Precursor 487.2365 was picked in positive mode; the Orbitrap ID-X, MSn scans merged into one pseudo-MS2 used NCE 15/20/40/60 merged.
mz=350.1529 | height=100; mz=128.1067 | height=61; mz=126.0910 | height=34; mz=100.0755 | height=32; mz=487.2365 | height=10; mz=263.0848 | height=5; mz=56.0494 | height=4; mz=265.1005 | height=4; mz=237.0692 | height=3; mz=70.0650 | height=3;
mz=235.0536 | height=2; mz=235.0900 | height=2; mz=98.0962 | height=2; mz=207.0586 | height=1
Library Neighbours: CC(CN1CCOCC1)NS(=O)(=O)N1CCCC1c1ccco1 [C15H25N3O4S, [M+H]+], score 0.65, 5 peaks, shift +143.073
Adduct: [M+H]+
Candidate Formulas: C28H31ClN6 (-1.3 ppm), C25H34N4O4S (-1.8 ppm), C18H36F5N2O5P (+2.1 ppm); 109 CHNOPSFCl formulas within 5 ppm
Formula: C25H34N4O4S
Fragments: 350.1529 C17H24N3O3S+, 128.1067 C7H14NO+, 126.0910 C7H12NO+
Diagnostic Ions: 100.0755 = methylene-morpholinium
Smiles: COc1ccc(C)cc1NC(=O)CSc1nc(=O)n(CCCN2CCOCC2)c2c1CCCC2
